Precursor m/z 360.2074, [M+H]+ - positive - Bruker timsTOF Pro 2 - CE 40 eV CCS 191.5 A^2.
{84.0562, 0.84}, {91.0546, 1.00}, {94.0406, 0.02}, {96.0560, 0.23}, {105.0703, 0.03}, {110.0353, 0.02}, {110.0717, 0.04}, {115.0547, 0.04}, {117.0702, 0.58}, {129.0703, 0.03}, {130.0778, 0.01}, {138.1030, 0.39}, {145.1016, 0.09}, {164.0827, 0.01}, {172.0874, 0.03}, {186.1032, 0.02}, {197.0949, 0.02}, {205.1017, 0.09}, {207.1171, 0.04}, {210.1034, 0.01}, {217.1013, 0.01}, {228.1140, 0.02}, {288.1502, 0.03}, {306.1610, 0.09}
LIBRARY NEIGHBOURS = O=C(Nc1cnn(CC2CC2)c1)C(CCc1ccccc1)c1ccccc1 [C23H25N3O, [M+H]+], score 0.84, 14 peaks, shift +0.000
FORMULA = C23H25N3O
PRECURSOR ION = C23H26N3O+
DIAGNOSTIC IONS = 91.0546 = benzyl/tropylium
RDBE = 13
GROUPS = amide; benzene ring; pyrazole
SMILES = O=C(Nc1ccnn1CC1CC1)C(CCc1ccccc1)c1ccccc1
NAME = N-[1-(cyclopropylmethyl)-1H-pyrazol-5-yl]-2,4-diphenylbutanamide
